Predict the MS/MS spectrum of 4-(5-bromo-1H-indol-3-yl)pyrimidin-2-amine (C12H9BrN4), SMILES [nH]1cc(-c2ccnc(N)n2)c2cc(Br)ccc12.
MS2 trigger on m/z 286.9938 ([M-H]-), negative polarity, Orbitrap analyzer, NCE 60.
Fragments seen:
major [over 30%] at m/z 92.0247; 78.9182; 193.9601.
moderate [5 to 30%] at m/z 218.9553; 41.0140; 244.9708; 50.0031.
minor [up to 5%] at m/z 65.0139; 286.9931.
